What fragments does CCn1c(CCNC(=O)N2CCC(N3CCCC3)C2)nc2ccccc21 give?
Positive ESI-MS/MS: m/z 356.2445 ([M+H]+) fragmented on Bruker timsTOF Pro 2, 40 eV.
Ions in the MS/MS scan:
113.108 [3%], 132.069 [5%],
141.139 [7%], 160.100 [6%],
173.108 [8%], 188.083 [3%],
216.114 [100%]
